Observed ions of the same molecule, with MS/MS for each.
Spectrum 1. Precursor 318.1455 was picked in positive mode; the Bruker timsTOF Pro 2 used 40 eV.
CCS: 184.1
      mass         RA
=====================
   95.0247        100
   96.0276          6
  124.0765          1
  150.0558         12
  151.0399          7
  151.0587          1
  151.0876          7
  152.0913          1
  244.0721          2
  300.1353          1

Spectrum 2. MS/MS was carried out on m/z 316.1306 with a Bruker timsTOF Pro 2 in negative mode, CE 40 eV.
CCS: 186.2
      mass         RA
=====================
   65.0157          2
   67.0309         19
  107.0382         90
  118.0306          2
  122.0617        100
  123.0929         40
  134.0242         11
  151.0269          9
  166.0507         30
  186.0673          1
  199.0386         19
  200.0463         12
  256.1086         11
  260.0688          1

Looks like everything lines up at 317.1382 from 318.1455 as [M+H]+; 317.1379 from 316.1306 as [M-H]- neutral.
{"formula": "C16H19N3O4", "fragments": "from the [M+H]+ precursor, 151.0876 C8H11N2O+, 151.0399 C8H7O3+, 150.0558 C8H8NO2+, 95.0247 C4H3N2O+", "smiles": "COc1cc(NC(=O)c2cnn(C(C)(C)C)c2)ccc1C(=O)O"}
